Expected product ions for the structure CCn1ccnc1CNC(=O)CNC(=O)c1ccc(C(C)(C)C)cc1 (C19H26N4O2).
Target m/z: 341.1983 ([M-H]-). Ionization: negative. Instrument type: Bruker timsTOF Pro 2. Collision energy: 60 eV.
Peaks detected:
94.039 228
96.057 999 C4H6N3-
99.020 205 C3H3N2O2-
133.102 340 C10H13-
156.082 409 C11H10N-
172.114 593 C12H14N-
190.125 103 C12H16NO-
233.130 187 C13H17N2O2-
